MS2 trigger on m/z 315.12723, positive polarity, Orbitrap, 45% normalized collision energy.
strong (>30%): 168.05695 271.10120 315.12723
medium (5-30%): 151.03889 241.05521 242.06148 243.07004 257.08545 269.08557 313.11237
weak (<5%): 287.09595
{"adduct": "[M+H]+", "neutral_mass": "314.1201", "precursor_ion": "C16H19N4OS+", "formula": "C16H18N4OS", "groups": "aniline nitrogen, nitrile, pyridine, morpholine, thiophene", "smiles": "Nc1c(C#N)sc2nc(N3CCOCC3)c3c(c12)CCCC3"}
